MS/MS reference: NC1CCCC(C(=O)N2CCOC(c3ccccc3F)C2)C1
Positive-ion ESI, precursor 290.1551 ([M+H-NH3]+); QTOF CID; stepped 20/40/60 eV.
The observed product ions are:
77.0387 3
79.0545 14
81.0699 39
109.0452 3
153.0916 3
164.0872 5
182.0982 22
290.1555 100
CCS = 164.6
